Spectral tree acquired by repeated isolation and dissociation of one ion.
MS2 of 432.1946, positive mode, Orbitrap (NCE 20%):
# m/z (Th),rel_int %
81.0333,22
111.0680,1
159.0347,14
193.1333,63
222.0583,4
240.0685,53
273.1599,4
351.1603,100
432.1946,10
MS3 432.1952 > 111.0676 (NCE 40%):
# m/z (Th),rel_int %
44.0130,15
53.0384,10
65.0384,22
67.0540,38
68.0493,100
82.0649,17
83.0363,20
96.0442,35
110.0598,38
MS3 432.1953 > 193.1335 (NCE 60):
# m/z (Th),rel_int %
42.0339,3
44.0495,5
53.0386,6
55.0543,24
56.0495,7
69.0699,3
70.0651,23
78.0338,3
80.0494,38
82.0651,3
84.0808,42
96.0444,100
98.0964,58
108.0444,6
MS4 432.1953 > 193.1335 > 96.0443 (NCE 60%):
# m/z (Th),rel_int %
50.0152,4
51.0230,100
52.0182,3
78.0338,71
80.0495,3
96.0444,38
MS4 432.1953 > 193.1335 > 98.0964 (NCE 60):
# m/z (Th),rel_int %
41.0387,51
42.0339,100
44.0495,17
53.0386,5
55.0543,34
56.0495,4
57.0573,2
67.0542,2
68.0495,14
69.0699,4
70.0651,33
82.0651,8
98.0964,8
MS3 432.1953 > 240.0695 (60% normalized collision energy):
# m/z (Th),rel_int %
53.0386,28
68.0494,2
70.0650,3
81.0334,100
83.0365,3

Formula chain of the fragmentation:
C22H30N3O4S+ -(C16H21N2O3S)-> C6H9NO+
C22H30N3O4S+ -(C11H13NO3S)-> C11H17N2O+ -(C6H11N)-> C5H6NO+
C22H30N3O4S+ -(C11H13NO3S)-> C11H17N2O+ -(C5H5NO)-> C6H12N+
C22H30N3O4S+ -(C11H16N2O)-> C11H14NO3S+
1. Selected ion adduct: [M+H]+
2. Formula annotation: C22H29N3O4S
3. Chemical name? lafutidine
4. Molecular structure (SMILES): O=C(C[S+]([O-])Cc1ccco1)NCC=CCOc1cc(CN2CCCCC2)ccn1
